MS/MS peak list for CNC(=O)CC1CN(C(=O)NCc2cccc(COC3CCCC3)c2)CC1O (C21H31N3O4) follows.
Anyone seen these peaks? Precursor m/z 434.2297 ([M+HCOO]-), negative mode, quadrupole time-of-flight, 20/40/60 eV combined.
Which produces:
large (> 30 %) | 157.098 [C7H13N2O2-] 388.223 [C21H30N3O4-]
medium (5–30 %) | 139.088 [C7H11N2O-] 434.229
small (≤ 5 %) | 155.082 [C7H11N2O2-] 203.104
Collision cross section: 205.8
